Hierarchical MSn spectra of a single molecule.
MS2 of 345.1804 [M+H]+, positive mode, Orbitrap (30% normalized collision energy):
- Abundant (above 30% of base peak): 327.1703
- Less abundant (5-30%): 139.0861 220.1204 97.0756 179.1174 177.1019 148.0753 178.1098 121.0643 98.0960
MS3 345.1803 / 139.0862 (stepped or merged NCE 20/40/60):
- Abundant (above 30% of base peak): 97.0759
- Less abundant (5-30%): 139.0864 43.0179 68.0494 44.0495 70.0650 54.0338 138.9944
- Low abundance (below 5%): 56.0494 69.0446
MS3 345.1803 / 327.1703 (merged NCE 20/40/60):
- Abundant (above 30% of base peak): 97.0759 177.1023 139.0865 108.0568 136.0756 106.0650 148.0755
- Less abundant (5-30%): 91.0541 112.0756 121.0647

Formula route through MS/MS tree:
C19H25N2O4+, minus C12H14O3 gives C7H11N2O+
C19H25N2O4+, minus H2O gives C19H23N2O3+
Composition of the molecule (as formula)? C19H24N2O4. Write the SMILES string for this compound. Cc1ccccc1OCC(=O)N1CCN(CC(O)c2ccco2)CC1.
